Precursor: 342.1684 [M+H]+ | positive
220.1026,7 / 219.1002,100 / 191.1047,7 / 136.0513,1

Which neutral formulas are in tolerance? C14H32NO2PS2 (-0.2 ppm), C21H24FNS (-0.7 ppm), C13H28FN3O2S2 (+1.2 ppm), C16H19N7O2 (+3.2 ppm), C14H29Cl2N3O2 (-7.5 ppm); 43 CHNOPSFCl formulas within 10 ppm
Molecular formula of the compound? C16H19N7O2
Annotated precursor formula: C16H20N7O2+
Formula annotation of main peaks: 219.1002 C9H11N6O+; 191.1047 C8H11N6+
Proper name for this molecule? N-(2-methoxyphenyl)-3-methyl-5-{[(2-methyl-2H-1,2,3-triazol-4-yl)methyl]amino}-1H-pyrazole-4-carboxamide
Predicted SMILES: Cn1ncc(CNc2[nH]nc(C)c2C(=O)Nc2ccccc2OC)n1
Instrument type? Bruker timsTOF Pro 2
Energy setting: 20 eV
Collision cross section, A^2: 186.2
